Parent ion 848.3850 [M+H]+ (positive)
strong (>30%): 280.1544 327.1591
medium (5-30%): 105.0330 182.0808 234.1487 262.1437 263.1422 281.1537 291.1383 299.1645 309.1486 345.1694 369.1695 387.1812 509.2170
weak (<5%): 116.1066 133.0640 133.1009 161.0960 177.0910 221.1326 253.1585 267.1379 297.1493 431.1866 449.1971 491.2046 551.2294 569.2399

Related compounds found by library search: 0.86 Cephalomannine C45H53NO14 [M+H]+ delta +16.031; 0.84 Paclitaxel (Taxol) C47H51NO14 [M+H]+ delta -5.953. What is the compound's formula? C46H57NO14. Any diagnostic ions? 105.0330 = benzoyl. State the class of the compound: Lipids and lipid-like molecules / Prenol lipids. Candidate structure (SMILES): CCCCCC(=O)NC(c1ccccc1)C(O)C(=O)OC1CC2(O)C(OC(=O)c3ccccc3)C3C4(OC(C)=O)COC4CC(O)C3(C)C(=O)C(OC(C)=O)C(=C1C)C2(C)C. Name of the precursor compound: Taxol C. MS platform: Orbitrap ID-X. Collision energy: NCE 15%.
